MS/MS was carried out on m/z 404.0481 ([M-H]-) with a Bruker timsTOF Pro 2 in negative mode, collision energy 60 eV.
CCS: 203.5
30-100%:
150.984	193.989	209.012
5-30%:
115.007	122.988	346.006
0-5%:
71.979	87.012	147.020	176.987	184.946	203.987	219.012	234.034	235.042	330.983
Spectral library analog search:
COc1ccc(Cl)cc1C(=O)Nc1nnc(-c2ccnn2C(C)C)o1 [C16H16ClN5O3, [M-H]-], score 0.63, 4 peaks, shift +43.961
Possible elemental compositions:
C18H16ClN3O4S (+0.9 ppm), C19H17ClNO5P (+5.2 ppm), C14H18ClFN5O2PS (-9.3 ppm); 224 CHNOPSFCl formulas within 10 ppm
Empirical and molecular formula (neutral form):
C18H16ClN3O4S
Precursor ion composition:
C18H15ClN3O4S-
Assigned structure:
COc1ccc(C(=O)Nc2nc(-c3ccc(OC)c(OC)c3)ns2)cc1Cl
